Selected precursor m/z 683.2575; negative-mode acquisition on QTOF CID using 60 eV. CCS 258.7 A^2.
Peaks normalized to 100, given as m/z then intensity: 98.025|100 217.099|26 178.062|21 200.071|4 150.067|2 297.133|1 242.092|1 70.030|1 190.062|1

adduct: [2M-H]-
formula: C17H18N4O4
fragments: 217.099 C12H13N2O2-; 200.071 C12H10NO2-; 178.062 C8H8N3O2-; 98.025 C4H4NO2-
smiles: Cc1ccc(N2CC(C(=O)Nc3ccn(CC(=O)O)n3)CC2=O)cc1
